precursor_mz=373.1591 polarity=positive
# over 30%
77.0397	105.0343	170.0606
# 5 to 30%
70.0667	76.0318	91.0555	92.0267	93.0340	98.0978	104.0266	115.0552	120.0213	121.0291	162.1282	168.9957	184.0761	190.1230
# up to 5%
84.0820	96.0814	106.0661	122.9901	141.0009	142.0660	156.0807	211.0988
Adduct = [M+H]+
Formula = C20H24N2O3S
Diagnostic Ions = 105.0343 = benzoyl, 77.0397 = phenyl
Name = 3-(azepane-1-sulfonyl)-N-(2-methylphenyl)benzamide
Smiles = Cc1ccccc1NC(=O)c1cccc(S(=O)(=O)N2CCCCCC2)c1
Instrument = Bruker timsTOF Pro 2
Collision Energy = 60 eV
Ccs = 196.5
